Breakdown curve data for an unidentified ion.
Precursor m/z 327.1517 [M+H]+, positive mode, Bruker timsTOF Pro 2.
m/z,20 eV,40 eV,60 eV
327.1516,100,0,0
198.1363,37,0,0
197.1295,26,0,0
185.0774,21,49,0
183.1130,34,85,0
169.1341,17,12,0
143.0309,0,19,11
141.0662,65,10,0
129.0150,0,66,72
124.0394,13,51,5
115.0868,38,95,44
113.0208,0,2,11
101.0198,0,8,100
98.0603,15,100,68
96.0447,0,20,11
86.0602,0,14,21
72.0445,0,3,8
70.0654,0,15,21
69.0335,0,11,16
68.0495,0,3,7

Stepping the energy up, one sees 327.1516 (C16H21F2N2O3+) lose its lead to 101.0198 (C5H3F2+).
Label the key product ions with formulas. 198.1363 C10H18N2O2+; 185.0774 C10H11F2O+; 183.1130 C9H15N2O2+; 169.1341 C9H17N2O+; 143.0309 C7H5F2O+; 141.0662 C6H9N2O2+; 129.0150 C6H3F2O+; 124.0394 C6H6NO2+
Molecular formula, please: C16H20F2N2O3
What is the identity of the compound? 1-[2-(2,4-difluorophenoxy)-3-methylbutanoyl]pyrrolidine-3-carboxamide
Structure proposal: CC(C)C(Oc1ccc(F)cc1F)C(=O)N1CCC(C(N)=O)C1
